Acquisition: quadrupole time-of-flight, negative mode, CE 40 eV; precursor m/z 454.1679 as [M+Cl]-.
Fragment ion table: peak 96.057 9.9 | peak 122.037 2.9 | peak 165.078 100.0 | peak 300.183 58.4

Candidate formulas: C17H33ClF3N3OS (0.0 ppm), C20H29N5O3S (-1.5 ppm), C20H35ClNO4P (-1.7 ppm), C14H31ClFN5O6 (+9.1 ppm); 110 CHNOPSFCl formulas within 10 ppm
Molecular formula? C20H29N5O3S
Structure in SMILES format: Cc1cc(NC(=O)CN(C)Cc2ccccc2N(C)C)n(C2CCS(=O)(=O)C2)n1
